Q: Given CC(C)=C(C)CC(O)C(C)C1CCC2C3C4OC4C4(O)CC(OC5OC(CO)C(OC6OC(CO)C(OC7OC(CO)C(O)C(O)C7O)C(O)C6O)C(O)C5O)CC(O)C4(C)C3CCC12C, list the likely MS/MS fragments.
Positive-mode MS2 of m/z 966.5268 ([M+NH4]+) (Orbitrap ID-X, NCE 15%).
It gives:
big peaks (>30%): 427.321 [C28H43O3+], 571.363 [C34H51O7+], 607.385 [C34H55O9+], 409.311 [C28H41O2+], 445.332 [C28H45O4+], 589.374 [C34H53O8+], 373.290, 391.300
